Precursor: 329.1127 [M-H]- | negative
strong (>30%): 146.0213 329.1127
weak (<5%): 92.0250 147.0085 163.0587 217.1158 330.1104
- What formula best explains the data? C15H17F3N2O3
- Can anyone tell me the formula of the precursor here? C15H16F3N2O3-
- Label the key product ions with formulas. 146.0213 C6H3F3N-, 92.0250 C6H4O-
- Predicted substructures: carboxylic acid; amide; pyridine; piperidine; trifluoromethyl
- Identify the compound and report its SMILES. c1cc(C(=O)N2CCCC(CCC(=O)O)C2)c(C(F)(F)F)cn1
- MS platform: Bruker timsTOF Pro 2
- Energy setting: stepped 20/40/60 eV
- CCS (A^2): 178.2
